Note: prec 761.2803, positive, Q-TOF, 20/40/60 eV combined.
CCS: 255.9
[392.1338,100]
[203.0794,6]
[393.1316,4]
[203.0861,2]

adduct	[2M+Na]+
formula	C18H19N5O4
smiles	C(N)(=O)COc1cccc(CNC(=O)Nc2cc(-c3ccco3)nn2C)c1
name	2-{3-[({[3-(furan-2-yl)-1-methyl-1H-pyrazol-5-yl]carbamoyl}amino)methyl]phenoxy}acetamide
